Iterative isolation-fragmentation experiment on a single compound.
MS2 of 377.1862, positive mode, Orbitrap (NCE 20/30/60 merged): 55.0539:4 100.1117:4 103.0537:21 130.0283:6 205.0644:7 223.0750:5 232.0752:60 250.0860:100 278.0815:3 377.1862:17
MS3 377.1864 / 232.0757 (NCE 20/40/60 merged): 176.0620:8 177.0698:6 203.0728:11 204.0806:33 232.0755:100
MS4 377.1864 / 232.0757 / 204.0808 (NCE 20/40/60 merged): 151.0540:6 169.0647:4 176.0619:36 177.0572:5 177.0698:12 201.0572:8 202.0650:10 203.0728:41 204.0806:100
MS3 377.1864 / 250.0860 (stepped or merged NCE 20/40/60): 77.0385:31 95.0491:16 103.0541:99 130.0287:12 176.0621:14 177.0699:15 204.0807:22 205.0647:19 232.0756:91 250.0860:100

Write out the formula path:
C23H25N2O3+, minus C7H15NO2 gives C16H10NO+, minus CO gives C15H10N+
C23H25N2O3+, minus C7H13NO gives C16H12NO2+
adduct	[M+H]+
formula	C23H24N2O3
smiles	O=C(NC1CCCCC1)C(Cc1ccccc1)N1C(=O)c2ccccc2C1=O
